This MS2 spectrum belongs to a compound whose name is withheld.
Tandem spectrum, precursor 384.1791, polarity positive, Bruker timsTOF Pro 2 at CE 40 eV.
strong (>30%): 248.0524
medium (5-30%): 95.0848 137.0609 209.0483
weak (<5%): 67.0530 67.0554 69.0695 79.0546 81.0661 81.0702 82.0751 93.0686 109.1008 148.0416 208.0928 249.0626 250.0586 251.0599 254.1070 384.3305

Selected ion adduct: [M+Na]+. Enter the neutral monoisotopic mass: 361.1889. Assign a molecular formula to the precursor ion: C20H27NNaO5+. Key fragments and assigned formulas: 248.0524 C10H11NNaO5+, 137.0609 C8H9O2+, 95.0848 C7H11+, 81.0702 C6H9+, 79.0546 C6H7+. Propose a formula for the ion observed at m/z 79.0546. C6H7+. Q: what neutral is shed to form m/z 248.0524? C10H16. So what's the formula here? C20H27NO5. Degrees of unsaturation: 8. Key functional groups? ester, amide, methoxy, benzene ring. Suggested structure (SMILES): COc1cc(C(=O)OC2CC3CC(C2C)C3(C)C)ccc1OCC(N)=O.
